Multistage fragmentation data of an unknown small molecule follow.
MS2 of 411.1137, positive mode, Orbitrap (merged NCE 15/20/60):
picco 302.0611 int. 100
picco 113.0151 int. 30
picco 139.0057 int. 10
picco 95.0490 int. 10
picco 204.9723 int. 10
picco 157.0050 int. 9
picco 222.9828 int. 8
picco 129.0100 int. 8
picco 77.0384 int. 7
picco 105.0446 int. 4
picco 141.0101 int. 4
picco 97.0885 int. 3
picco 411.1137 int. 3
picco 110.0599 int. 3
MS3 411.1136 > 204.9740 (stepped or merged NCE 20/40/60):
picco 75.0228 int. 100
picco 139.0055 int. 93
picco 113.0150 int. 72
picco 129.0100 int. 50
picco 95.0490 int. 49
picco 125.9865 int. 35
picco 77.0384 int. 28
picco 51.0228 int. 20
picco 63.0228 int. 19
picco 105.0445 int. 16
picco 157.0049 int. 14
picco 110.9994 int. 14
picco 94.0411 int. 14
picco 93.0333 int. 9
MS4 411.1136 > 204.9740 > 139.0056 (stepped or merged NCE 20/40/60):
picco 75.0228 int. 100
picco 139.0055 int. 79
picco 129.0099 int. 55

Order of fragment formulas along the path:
C19H24ClN2O4S+ -(C9H20NO4)-> C10H4ClNS+
Q: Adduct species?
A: [M+H]+
Q: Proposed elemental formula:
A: C19H23ClN2O4S
Q: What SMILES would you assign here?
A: COc1ccc(Cl)cc1S(=O)(=O)N1CCC(COc2ccncc2C)CC1
